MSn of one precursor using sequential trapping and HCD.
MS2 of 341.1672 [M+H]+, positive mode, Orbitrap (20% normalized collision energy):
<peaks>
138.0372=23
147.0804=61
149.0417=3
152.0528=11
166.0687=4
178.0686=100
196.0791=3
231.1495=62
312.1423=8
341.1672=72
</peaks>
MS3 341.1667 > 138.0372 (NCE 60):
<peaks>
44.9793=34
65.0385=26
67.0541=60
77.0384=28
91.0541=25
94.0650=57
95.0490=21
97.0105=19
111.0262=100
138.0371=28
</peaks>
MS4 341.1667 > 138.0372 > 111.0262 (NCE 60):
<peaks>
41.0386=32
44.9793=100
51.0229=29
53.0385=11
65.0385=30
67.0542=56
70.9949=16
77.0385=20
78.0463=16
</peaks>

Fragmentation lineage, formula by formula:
C20H25N2OS+ -(C13H17NO)-> C7H8NS+ -(CHN)-> C6H7S+
formula	C20H24N2OS
smiles	CCCc1ccc(C(=O)N2CC(N3CCc4sccc4C3)C2)cc1
